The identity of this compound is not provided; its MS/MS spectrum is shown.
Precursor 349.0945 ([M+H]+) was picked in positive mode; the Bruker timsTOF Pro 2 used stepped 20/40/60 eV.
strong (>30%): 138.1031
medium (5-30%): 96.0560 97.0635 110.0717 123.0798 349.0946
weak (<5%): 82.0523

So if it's [M+H]+, the molecule itself is 349.0945 - 1.0073 = 348.0872 Da.
110 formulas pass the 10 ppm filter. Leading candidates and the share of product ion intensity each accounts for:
C15H13FN4O5 +0.6 ppm, 100%
C16H17N2O5P -0.8 ppm, 100%
C13H15F3N4O2S +1.3 ppm, 100%
C18H12N4O4 +3.9 ppm, 100%
Fragment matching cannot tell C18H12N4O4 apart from C13H15F3N4O2S; the correct formula is C13H15F3N4O2S (+1.3 ppm, RDBE 7).
Key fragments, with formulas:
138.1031 C7H12N3+, loss of C6H4F3NO2S
96.0560 C4H6N3+, loss of C9H10F3NO2S
Solution: 3,4,5-trifluoro-N-[2-methyl-1-(5-methyl-4H-1,2,4-triazol-3-yl)propyl]benzene-1-sulfonamide (C13H15F3N4O2S), SMILES Cc1nnc(C(NS(=O)(=O)c2cc(F)c(F)c(F)c2)C(C)C)[nH]1.
